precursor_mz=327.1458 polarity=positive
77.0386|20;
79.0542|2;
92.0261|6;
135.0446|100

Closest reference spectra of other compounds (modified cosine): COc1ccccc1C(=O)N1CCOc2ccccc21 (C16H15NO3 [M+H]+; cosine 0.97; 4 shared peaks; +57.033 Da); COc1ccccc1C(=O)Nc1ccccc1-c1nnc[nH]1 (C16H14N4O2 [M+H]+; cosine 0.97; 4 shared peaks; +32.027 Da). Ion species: [M+H]+. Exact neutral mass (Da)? 326.1379. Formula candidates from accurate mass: C17H18N4O3 (+1.9 ppm), C9H19F5N4O3 (+2.4 ppm), C11H19N8O2P (+5.1 ppm), C16H22O7 (+6.0 ppm); 45 CHNOPSFCl formulas within 10 ppm. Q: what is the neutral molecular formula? C17H18N4O3. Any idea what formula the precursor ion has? C17H19N4O3+. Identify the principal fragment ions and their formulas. 135.0446 C8H7O2+; 92.0261 C4H2N3+; 77.0386 C6H5+. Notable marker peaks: 135.0446 = methylenedioxybenzyl or methoxybenzoyl, 77.0386 = phenyl. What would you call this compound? 2-[4-(2-methoxybenzoyl)piperazine-1-carbonyl]pyrazine. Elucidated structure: COc1ccccc1C(=O)N1CCN(C(=O)c2cnccn2)CC1. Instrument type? Bruker timsTOF Pro 2. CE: 20/40/60 eV combined. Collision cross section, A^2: 176.2.
